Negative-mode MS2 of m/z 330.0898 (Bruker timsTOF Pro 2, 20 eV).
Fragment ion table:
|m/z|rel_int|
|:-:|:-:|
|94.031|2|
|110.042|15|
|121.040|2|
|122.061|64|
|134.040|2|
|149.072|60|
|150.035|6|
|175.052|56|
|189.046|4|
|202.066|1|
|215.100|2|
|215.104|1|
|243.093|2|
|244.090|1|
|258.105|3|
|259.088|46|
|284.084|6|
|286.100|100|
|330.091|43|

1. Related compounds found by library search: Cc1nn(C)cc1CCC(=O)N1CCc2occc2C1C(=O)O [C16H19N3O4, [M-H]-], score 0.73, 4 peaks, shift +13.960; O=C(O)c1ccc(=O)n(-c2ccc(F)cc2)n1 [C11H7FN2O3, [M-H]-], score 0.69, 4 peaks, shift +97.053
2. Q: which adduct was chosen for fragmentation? [M-H]-
3. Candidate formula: C16H14FN3O4
4. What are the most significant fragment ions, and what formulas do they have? 286.100 C15H13FN3O2-; 284.084 C15H11FN3O2-; 259.088 C14H12FN2O2-; 175.052 C9H7N2O2-
5. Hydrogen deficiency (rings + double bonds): 11
6. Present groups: carboxylic acid, amide, benzene ring, pyrrolidine, aryl fluoride
7. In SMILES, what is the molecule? O=C(O)C1CCCN1C(=O)c1ccc(=O)n(-c2ccc(F)cc2)n1
